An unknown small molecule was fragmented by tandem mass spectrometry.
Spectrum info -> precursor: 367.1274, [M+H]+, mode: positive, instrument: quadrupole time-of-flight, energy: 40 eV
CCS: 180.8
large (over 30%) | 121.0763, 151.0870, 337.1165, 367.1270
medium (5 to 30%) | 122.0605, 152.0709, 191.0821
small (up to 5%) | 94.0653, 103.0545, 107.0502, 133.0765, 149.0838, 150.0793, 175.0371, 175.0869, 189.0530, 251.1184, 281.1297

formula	C18H17F3N2O3
smiles	O=C(CCc1ccccc1OC(F)(F)F)Nc1cnc2c(c1)COCC2
